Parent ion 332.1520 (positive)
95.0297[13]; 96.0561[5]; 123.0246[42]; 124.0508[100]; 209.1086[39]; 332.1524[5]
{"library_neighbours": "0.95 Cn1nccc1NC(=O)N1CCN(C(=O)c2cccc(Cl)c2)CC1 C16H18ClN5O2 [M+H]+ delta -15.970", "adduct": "[M+H]+", "neutral_mass": "331.1445", "candidate_formulas": "C16H18FN5O2 (+0.8 ppm), C10H24Cl2FN7 (-2.1 ppm), C14H17F4N5 (+8.2 ppm); 42 CHNOPSFCl formulas within 10 ppm", "formula": "C16H18FN5O2", "fragments": "209.1086 C11H14FN2O+, 124.0508 C5H6N3O+, 123.0246 C7H4FO+, 96.0561 C4H6N3+, 95.0297 C6H4F+", "groups": "amide; urea; benzene ring; piperazine; pyrazole; aryl fluoride", "smiles": "Cn1nccc1NC(=O)N1CCN(C(=O)c2ccc(F)cc2)CC1", "instrument": "Bruker timsTOF Pro 2", "collision_energy": "20/40/60 eV combined", "ccs": "175.2"}
